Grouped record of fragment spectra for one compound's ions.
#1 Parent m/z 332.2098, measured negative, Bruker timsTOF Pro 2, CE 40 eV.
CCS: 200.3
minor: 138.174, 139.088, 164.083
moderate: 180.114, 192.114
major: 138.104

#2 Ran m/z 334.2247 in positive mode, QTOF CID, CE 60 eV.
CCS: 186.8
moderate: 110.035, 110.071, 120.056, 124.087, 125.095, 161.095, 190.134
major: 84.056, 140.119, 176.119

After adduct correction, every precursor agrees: 333.2171 from 332.2098 as [M-H]-; 333.2174 from 334.2247 as [M+H]+.
FORMULA	C17H27N5O2
FRAGMENTS	from the [M-H]- precursor, 192.114 C10H14N3O-, 180.114 C9H14N3O-, 138.104 C7H12N3-
SMILES	CC(C)(C)c1cc(NC(=O)CCCc2nc(C(C)(C)C)no2)[nH]n1
